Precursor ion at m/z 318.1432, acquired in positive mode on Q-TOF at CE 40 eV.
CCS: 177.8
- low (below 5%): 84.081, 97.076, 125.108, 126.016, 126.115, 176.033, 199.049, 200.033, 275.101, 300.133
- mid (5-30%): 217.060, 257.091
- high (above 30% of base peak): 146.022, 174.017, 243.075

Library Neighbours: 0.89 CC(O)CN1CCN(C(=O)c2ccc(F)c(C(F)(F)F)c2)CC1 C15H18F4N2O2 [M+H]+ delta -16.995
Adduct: [M+H]+
Neutral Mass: 317.1351
Formula: C14H18F3N3O2
Precursor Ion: C14H19F3N3O2+
Smiles: CC(O)CN1CCN(C(=O)c2ccc(C(F)(F)F)nc2)CC1
